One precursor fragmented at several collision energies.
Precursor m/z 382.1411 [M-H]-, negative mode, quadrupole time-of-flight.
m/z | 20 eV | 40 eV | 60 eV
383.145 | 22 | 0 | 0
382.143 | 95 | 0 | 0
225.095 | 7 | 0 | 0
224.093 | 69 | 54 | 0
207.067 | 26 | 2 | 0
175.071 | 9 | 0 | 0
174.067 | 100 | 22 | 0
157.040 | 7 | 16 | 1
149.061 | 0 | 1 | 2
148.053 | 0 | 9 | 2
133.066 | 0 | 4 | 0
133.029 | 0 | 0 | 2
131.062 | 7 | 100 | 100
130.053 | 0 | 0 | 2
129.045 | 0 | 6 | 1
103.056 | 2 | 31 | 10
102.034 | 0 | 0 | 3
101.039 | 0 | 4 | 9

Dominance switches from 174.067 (C9H8N3O-) to 131.062 (C8H7N2-) across the collision energy range.
1. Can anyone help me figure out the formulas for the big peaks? 224.093 C11H14NO4-; 207.067 C11H11O4-; 174.067 C9H8N3O-; 157.040 C9H5N2O-; 131.062 C8H7N2-; 103.056 C8H7-
2. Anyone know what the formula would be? C20H21N3O5
3. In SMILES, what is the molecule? COc1ccc(C(CC(=O)O)NC(=O)Cc2n[nH]c3ccccc23)cc1OC
4. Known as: 3-(3,4-dimethoxyphenyl)-3-[2-(1H-indazol-3-yl)acetamido]propanoic acid
